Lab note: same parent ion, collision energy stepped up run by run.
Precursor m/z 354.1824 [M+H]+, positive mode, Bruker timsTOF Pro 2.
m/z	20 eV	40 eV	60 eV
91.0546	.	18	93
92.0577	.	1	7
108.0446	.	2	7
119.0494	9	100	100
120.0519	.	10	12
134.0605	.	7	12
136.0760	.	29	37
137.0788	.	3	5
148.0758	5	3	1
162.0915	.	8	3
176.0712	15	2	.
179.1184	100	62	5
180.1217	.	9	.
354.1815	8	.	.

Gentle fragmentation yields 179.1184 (C10H15N2O+) as the main ion, while stronger fragmentation makes 119.0494 (C8H7O+) the main ion.
Assign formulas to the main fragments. 179.1184 C10H15N2O+; 176.0712 C10H10NO2+; 136.0760 C8H10NO+; 134.0605 C8H8NO+; 119.0494 C8H7O+; 91.0546 C7H7+. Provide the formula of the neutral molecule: C20H23N3O3. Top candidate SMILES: Cc1ccc(C(=O)NCC(=O)N2CCN(c3ccc(O)cc3)CC2)cc1.
